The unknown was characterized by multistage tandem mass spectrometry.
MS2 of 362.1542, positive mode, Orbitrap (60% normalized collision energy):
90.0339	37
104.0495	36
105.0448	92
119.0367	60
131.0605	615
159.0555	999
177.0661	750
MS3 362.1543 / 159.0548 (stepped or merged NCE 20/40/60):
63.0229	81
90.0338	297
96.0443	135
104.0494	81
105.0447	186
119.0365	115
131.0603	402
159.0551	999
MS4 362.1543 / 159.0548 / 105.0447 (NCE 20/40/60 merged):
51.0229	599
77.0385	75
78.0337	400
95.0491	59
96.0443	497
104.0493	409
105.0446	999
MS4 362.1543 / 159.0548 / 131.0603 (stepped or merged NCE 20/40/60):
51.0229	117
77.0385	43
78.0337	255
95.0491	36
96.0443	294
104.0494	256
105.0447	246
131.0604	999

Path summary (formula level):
C18H24N3O3S+, minus C9H17NO2S gives C9H7N2O+, minus C3H2O gives C6H5N2+
C18H24N3O3S+, minus C9H17NO2S gives C9H7N2O+, minus CO gives C8H7N2+
{"adduct": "[M+H]+", "formula": "C18H23N3O3S", "name": "4-{3-methylimidazo[1,5-a]pyridine-1-carbonyl}-1lambda6-thia-4-azaspiro[5.5]undecane-1,1-dione", "smiles": "Cc1nc(C(=O)N2CCS(=O)(=O)C3(CCCCC3)C2)c2ccccn12"}
